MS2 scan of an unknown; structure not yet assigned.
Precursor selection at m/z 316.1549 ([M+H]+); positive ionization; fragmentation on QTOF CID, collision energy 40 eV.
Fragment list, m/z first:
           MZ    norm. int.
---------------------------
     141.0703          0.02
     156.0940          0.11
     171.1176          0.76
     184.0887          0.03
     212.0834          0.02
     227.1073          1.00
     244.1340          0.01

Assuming [M+H]+, subtracting the adduct gives 316.1549 - 1.0073 = 315.1476 Da for the neutral.
10 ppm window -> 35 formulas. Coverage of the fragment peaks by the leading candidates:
C18H21NO4 +1.8 ppm, 100%
C11H18FN7O3 +6.7 ppm, 99%
C13H19F2N5O2 -9.7 ppm, 99%
Highest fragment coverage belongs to C18H21NO4, which deviates by +1.8 ppm and has RDBE 9.
Taking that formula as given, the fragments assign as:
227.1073 C15H15O2+, loss of C3H7NO2
171.1176 C13H15+, loss of C5H7NO4
156.0940 C12H12+, loss of C6H10NO4
Substructure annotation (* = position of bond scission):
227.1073 *C(=O)c1ccc(-c2ccc(C(C)(C)C)cc2)o1
The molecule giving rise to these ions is CC(C)(C)c1ccc(-c2ccc(C(=O)NCCC(=O)O)o2)cc1 (C18H21NO4).
